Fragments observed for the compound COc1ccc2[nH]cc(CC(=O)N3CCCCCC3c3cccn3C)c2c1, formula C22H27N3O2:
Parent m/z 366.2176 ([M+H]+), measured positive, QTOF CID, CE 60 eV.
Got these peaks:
* [79.055, 4] <C6H7+>
* [81.070, 4] <C6H9+>
* [84.081, 5] <C5H10N+>
* [90.047, 2] <C7H6+>
* [93.057, 2] <C6H7N+>
* [94.066, 29] <C6H8N+>
* [98.097, 10] <C6H12N+>
* [108.081, 20] <C7H10N+>
* [117.058, 30] <C8H7N+>
* [120.081, 6] <C8H10N+>
* [130.065, 2] <C9H8N+>
* [132.081, 3] <C9H10N+>
* [134.096, 4] <C9H12N+>
* [145.053, 70] <C9H7NO+>
* [160.076, 100] <C10H10NO+>
* [162.128, 4] <C11H16N+>
CCS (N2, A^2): 180.7
